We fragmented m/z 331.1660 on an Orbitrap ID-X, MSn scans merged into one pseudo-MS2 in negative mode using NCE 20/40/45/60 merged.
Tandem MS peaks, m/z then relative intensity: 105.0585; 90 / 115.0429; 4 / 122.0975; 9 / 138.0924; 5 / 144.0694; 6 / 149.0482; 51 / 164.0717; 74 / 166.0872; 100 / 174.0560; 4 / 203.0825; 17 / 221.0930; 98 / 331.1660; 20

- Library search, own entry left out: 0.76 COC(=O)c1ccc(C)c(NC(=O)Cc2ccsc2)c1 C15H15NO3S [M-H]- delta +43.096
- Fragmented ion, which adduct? [M-H]-
- Monoisotopic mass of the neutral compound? 332.1736
- Formula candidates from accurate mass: C18H24N2O4 (-1.0 ppm), C9H26FN6O4P (-1.3 ppm), C13H24F4N2O3 (+2.9 ppm), C18H27ClF2O (+4.3 ppm), C9H23F3N8S (+4.3 ppm); 20 CHNOPSFCl formulas within 5 ppm
- Molecular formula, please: C18H24N2O4
- Major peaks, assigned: 221.0930 C11H13N2O3-; 166.0872 C9H12NO2-; 105.0585 C7H7N-
- Title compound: Methyl 4-(2-(cyclohexanecarboxamido)acetamido)-3-methylbenzoate
- SMILES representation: c1cc(C(=O)OC)cc(C)c1NC(=O)CNC(=O)C1CCCCC1
